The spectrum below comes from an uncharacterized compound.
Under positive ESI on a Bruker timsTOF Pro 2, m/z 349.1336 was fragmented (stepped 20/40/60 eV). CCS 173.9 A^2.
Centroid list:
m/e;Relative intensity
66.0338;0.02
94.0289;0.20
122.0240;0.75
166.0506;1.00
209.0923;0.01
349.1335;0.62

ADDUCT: [M+H]+
NEUTRAL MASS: 348.1256
PRECURSOR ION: C16H21N4O3S+
FRAGMENTS: 166.0506 C8H8NO3+, 122.0240 C6H4NO2+, 94.0289 C5H4NO+
FORMULA: C16H20N4O3S
RDBE: 9
GROUPS: amide; alcohol; pyridine; piperazine; thiazole
SMILES: Cc1csc(N2CCN(C(=O)c3cccnc3OCCO)CC2)n1
